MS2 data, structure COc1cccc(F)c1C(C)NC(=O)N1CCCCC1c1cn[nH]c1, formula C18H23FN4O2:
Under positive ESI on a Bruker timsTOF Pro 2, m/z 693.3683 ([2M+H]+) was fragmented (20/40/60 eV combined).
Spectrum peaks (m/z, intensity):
{"x": [84.0810,127.0868,153.0715,178.0981,195.1242,221.1377,279.1501,347.1877],
 "height": [42,16,42,27,14,7,6,100],
 "label": ["C5H10N+","C6H11N2O+","C9H10FO+","C9H12N3O+","C9H15N4O+","C11H17N4O+","C15H20FN2O2+","C18H24FN4O2+"]}
